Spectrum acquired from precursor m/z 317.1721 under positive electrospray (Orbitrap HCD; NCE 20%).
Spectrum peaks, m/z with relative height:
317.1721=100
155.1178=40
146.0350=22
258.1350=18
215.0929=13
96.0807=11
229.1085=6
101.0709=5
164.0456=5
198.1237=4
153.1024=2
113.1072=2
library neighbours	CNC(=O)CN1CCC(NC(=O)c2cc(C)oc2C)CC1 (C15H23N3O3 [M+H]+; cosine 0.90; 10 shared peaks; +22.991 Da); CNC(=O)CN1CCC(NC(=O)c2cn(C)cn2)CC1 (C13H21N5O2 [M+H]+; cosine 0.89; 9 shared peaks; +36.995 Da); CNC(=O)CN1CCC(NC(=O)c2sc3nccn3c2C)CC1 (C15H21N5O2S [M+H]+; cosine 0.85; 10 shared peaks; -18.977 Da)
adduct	[M+H]+
candidate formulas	C15H20N6O2 (+0.2 ppm), C12H21FN6O3 (-3.5 ppm), C20H25FS (-4.0 ppm); 14 CHNOPSFCl formulas within 5 ppm
formula	C15H20N6O2
smiles	CNC(=O)CN1CCC(NC(=O)c2cnn3cccnc23)CC1
